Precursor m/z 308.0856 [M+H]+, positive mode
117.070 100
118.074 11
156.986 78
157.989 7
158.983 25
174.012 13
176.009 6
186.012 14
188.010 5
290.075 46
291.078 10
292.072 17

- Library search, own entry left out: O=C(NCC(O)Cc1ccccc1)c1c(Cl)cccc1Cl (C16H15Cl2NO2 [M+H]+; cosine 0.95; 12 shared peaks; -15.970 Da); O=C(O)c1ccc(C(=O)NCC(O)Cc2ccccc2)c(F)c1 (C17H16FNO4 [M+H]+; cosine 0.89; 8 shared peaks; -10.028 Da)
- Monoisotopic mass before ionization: 307.0775
- Identify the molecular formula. C16H15ClFNO2
- Compound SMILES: O=C(NCC(O)Cc1ccccc1)c1c(F)cccc1Cl
- Compound: 2-chloro-6-fluoro-N-(2-hydroxy-3-phenylpropyl)benzamide
- Instrument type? Bruker timsTOF Pro 2
- Which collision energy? 20 eV
- CCS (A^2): 166.4
